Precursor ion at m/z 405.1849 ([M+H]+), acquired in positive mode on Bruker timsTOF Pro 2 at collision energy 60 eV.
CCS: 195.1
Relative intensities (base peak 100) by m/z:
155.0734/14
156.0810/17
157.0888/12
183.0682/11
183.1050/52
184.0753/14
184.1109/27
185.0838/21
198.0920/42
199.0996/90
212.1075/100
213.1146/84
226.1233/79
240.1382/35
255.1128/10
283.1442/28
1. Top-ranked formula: C21H28N2O4S
2. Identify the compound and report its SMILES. CCN(C(=O)c1cc(C2CC2)nc2ccc(OC)cc12)C(C)CS(=O)(=O)CC
